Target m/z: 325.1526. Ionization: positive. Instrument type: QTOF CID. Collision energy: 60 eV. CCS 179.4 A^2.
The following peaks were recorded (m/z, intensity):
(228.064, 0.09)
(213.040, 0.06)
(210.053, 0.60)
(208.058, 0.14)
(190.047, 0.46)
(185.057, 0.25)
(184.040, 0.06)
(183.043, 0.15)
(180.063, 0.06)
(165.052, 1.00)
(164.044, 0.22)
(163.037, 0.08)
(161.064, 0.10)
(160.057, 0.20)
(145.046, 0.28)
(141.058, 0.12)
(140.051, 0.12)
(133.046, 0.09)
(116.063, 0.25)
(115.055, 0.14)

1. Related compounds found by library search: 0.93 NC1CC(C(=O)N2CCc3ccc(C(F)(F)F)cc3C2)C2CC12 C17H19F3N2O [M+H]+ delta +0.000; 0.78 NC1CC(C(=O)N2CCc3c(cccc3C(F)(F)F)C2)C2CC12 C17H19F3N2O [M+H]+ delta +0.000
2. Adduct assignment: [M+H]+
3. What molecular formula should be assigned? C17H19F3N2O
4. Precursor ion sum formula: C17H20F3N2O+
5. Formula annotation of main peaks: 210.053 C11H7F3N+; 208.058 C11H8F2NO+; 185.057 C10H8F3+; 183.043 C10H6F3+; 141.058 C10H7N+
6. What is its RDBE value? 8
7. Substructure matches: amide, primary amine, benzene ring, trifluoromethyl
8. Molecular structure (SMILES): C1(C(=O)N2CCc3cc(C(F)(F)F)ccc3C2)CC(N)C2CC12
